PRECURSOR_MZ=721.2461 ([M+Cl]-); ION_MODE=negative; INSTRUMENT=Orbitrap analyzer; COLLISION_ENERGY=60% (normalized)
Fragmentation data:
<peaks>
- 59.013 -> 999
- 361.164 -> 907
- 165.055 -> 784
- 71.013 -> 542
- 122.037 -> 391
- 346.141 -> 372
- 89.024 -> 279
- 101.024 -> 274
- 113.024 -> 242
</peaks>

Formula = C32H46O16
Rdbe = 10
Class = Lignans, neolignans and related compounds / Lignan glycosides
Groups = phenol; alcohol; methoxy; glycoside; benzene ring
Name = Secoisolariciresinol diglucoside
Smiles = C(OC1OC(CO)C(O)C(O)C1O)C(Cc1ccc(O)c(OC)c1)C(COC1OC(CO)C(O)C(O)C1O)Cc1ccc(O)c(OC)c1
